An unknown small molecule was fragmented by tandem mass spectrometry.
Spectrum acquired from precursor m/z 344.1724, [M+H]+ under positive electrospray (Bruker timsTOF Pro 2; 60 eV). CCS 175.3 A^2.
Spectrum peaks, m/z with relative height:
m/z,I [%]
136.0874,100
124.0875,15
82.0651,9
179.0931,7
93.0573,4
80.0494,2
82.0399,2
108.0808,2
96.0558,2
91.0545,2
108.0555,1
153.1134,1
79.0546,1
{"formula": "C17H21N5O3", "smiles": "O=C(NCc1nnc2n1CCCC2)NCC1COc2ccccc2O1", "name": "1-[(2,3-dihydro-1,4-benzodioxin-2-yl)methyl]-3-({5H,6H,7H,8H-[1,2,4]triazolo[4,3-a]pyridin-3-yl}methyl)urea"}
